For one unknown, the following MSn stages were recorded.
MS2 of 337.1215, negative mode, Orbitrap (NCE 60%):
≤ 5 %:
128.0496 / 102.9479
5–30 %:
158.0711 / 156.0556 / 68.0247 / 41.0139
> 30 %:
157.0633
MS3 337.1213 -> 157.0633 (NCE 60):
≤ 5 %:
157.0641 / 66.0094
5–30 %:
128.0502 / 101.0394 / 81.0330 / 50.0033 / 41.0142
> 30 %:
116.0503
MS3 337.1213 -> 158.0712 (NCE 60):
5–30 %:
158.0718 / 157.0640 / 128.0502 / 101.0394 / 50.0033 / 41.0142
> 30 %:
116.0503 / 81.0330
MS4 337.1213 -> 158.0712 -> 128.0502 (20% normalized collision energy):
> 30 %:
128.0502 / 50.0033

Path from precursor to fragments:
C19H18ClN4- -(C10H11ClN)-> C9H7N3-
C19H18ClN4- -(C10H10ClN)-> C9H8N3- -(H2N2)-> C9H6N-
ADDUCT: [M-H]-
FORMULA: C19H19ClN4
SMILES: c1ccc(C(NCC2(c3cccc(Cl)c3)CC2)c2ncn[nH]2)cc1
